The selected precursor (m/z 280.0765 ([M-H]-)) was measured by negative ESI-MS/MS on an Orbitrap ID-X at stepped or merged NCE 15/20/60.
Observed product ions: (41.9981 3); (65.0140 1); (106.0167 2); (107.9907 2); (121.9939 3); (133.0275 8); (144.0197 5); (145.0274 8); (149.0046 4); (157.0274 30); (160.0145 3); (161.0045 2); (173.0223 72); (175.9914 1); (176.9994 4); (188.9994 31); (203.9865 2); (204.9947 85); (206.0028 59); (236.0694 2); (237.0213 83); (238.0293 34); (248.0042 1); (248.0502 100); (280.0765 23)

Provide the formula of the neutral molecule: C12H15N3O3S
Library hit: Ricobendazole
Give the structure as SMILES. CCC[S+]([O-])c1ccc2nc(NC(=O)OC)[nH]c2c1
Documented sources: Penicillium solitum
